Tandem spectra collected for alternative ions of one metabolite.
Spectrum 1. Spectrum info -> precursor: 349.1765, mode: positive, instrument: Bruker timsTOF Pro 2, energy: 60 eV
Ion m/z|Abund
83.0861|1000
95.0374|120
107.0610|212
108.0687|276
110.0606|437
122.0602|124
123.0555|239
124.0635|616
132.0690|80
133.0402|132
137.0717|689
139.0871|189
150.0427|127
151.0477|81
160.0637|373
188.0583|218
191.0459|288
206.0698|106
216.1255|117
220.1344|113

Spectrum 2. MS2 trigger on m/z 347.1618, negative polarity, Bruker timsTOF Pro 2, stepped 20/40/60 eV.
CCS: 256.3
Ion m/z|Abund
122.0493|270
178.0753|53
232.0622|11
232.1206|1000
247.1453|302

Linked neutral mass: 348.1692 from 349.1765 as [M+H]+, 348.1691 from 347.1618 as [M-H]-
- Anyone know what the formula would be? C18H24N2O5
- Major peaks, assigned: from the [M+H]+ precursor, 191.0459 C9H7N2O3+; 160.0637 C9H8N2O+; 137.0717 C7H9N2O+; 110.0606 C6H8NO+; 83.0861 C6H11+
- Structure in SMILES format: COc1ccc(NC(=O)C(C)C(=O)O)cc1NC(=O)C1CCCCC1
